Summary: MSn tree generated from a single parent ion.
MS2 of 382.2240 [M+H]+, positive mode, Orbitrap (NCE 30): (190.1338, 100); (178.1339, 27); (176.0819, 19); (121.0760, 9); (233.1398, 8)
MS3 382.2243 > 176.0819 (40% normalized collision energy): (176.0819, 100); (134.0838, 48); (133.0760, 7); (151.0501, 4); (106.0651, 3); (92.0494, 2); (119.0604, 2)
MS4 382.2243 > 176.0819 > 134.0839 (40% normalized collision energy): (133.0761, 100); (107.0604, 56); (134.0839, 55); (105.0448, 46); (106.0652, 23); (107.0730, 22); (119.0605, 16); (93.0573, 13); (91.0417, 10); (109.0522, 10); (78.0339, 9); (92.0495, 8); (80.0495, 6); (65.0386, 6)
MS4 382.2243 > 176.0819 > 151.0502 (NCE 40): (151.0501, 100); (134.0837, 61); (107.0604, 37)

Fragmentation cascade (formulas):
C21H28N5O2+ -(C12H18N2O)-> C9H10N3O+ -(CNO)-> C8H10N2+
Formula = C21H27N5O2
Smiles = CN1CCN(c2ccc(CNC(=O)NC3c4ccccc4CC3O)cn2)CC1
